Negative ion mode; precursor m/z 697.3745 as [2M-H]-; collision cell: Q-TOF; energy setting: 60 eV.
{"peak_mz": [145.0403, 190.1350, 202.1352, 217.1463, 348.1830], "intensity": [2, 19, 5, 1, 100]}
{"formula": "C20H23N5O", "fragments": "348.1830 C20H22N5O-; 202.1352 C12H16N3-; 190.1350 C11H16N3-", "smiles": "CC(C)c1n[nH]c(C2CN(C(=O)c3ccc(C#N)cc3)CC2C2CC2)n1", "name": "4-[(3R,4R)-3-cyclopropyl-4-[3-(propan-2-yl)-1H-1,2,4-triazol-5-yl]pyrrolidine-1-carbonyl]benzonitrile"}
